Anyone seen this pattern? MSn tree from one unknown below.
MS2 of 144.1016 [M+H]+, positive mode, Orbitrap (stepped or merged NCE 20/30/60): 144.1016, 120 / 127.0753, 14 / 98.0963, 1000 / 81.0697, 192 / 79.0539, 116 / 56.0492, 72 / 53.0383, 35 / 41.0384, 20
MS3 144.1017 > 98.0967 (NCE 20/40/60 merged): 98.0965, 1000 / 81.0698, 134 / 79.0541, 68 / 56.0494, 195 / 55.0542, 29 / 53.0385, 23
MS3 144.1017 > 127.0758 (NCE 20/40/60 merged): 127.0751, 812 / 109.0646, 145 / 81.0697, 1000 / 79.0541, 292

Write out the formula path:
C7H14NO2+ -(CH2O2)-> C6H12N+
C7H14NO2+ -(H3N)-> C7H11O2+
1. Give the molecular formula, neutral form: C7H13NO2
2. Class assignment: Organic acids and derivatives > Carboxylic acids and derivatives
3. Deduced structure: C1CCCC(N)(C(=O)O)C1
4. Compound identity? 1-Aminocyclohexanecarboxylic acid
